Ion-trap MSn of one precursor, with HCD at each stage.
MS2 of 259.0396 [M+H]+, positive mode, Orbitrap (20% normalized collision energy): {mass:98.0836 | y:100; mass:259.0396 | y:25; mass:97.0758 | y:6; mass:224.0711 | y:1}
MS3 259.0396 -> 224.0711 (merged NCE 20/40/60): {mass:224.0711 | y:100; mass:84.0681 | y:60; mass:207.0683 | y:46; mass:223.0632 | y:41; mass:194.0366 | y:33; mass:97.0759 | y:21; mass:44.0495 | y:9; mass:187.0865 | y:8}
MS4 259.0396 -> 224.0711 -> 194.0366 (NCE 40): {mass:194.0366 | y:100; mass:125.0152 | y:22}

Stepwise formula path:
C11H13Cl2N2O+ -(Cl)-> C11H13ClN2O+ -(CH4N)-> C10H9ClNO+
1. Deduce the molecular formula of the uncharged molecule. C11H12Cl2N2O
2. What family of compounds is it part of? Benzene and substituted derivatives / Halobenzenes
3. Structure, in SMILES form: CC(Oc1c(Cl)cccc1Cl)C1=NCCN1
4. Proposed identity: Lofexidine
